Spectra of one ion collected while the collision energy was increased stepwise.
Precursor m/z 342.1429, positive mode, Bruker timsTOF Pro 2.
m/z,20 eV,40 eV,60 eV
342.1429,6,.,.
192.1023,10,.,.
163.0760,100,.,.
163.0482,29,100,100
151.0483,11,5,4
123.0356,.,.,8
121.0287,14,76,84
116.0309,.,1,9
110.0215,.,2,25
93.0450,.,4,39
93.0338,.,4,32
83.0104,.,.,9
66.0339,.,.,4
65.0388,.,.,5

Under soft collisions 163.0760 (C10H11O2+) leads; under hard collisions 163.0482 (C6H6F3N2+) leads.
Question: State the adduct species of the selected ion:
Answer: [M+H]+
Question: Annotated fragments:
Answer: 163.0760 C10H11O2+, 163.0482 C6H6F3N2+, 151.0483 C5H6F3N2+, 121.0287 C7H5O2+, 93.0450 C5H5N2+, 93.0338 C6H5O+
Question: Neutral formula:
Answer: C16H18F3N3O2
Question: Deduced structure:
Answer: CC(C)Oc1ccc(C(=O)NCc2cnn(CC(F)(F)F)c2)cc1
